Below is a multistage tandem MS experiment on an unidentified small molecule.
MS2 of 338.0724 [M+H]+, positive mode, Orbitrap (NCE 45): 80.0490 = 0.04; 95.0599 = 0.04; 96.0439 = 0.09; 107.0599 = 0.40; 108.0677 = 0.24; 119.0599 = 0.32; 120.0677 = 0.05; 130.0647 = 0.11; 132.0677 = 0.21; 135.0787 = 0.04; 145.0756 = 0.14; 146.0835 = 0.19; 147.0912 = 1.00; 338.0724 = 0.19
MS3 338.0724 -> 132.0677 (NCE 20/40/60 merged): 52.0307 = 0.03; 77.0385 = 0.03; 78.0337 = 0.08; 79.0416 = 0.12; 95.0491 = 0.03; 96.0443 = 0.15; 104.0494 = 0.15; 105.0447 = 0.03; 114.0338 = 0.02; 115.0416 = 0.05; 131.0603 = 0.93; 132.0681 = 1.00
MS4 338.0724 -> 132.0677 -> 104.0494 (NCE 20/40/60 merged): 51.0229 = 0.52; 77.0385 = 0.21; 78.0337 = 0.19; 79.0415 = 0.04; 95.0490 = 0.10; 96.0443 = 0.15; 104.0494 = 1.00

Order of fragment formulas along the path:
C15H17ClN3O2S+ -(C7H9ClNO2S)-> C8H8N2+ -(CH2N)-> C7H6N+
FORMULA	C15H16ClN3O2S
SMILES	O=S(=O)(NC1CCN(c2ccccn2)C1)c1cccc(Cl)c1
